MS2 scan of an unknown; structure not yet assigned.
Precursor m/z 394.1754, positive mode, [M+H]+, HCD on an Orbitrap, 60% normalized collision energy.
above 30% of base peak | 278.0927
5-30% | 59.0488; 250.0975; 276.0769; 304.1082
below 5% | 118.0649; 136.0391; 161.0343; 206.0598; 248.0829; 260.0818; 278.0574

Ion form [M+H]+; neutral M computed as 394.1754 - 1.0073 = 393.1681.
Formula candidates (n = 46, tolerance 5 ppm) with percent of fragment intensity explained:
C14H27N5O6S -0.2 ppm, 92%
C22H23N3O4 -1.9 ppm, 100%
C14H25ClFN7O3 -2.6 ppm, 92%
C11H28FN5O7S -3.1 ppm, 93%
The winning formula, C22H23N3O4, shows a -1.9 ppm deviation and RDBE 13.
Assigned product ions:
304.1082 C18H14N3O2+, loss of C4H10O2
278.0927 C16H12N3O2+, loss of C6H12O2
276.0769 C16H10N3O2+, loss of C6H14O2
250.0975 C15H12N3O+, loss of C7H12O3
59.0488 C3H7O+, loss of C19H17N3O3
Fragment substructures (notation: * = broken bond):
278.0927 *Oc1cc2ncnc(Nc3cccc(C#C)c3)c2cc1O*
276.0769 *Oc1cc2ncnc(Nc3cccc(C#C)c3)c2cc1O*
Matched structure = Erlotinib, C22H23N3O4, C#Cc1cccc(Nc2ncnc3cc(OCCOC)c(OCCOC)cc23)c1
Predicted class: Benzodiazines
